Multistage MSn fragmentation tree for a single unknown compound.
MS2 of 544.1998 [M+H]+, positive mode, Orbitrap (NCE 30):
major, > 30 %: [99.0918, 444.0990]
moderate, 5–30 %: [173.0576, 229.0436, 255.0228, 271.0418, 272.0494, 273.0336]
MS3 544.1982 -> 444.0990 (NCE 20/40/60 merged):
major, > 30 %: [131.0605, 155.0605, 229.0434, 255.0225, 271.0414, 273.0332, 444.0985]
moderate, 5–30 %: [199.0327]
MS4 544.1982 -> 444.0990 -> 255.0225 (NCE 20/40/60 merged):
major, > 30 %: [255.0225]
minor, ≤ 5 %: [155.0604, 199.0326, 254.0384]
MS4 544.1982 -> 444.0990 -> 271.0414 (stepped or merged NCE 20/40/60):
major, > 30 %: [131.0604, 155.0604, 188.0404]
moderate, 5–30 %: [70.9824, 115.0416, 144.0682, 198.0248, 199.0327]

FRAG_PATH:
C27H29F3N5O2S+ -(C5H12N2)-> C22H17F3N3O2S+ -(C9H10F3N)-> C13H7N2O2S+
C27H29F3N5O2S+ -(C5H12N2)-> C22H17F3N3O2S+ -(C9H7N3O)-> C13H10F3OS+
Formula	C27H28F3N5O2S
Smiles	c1(C(C)Oc2cc(-n3cnc4ccc(CN5CCN(C)CC5)cc43)sc2C(N)=O)ccccc1C(F)(F)F
